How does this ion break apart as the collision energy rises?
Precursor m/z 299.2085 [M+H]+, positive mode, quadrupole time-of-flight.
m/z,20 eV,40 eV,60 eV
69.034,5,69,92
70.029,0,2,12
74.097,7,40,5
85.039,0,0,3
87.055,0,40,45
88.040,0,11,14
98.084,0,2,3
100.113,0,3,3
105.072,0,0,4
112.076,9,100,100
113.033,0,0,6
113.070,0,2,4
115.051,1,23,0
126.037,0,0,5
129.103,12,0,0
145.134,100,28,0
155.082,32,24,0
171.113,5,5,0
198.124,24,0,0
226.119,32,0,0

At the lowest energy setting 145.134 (C7H17N2O+) is the base peak; at the highest, 112.076 (C6H10NO+) is.
FRAGMENTS: 226.119 C10H16N3O3+; 198.124 C9H16N3O2+; 155.082 C7H11N2O2+; 145.134 C7H17N2O+; 129.103 C6H13N2O+; 115.051 C4H7N2O2+; 112.076 C6H10NO+; 87.055 C3H7N2O+
FORMULA: C14H26N4O3
SMILES: CCC(C)NC(=O)C(C)NC(=O)NCCNC(=O)C1CC1
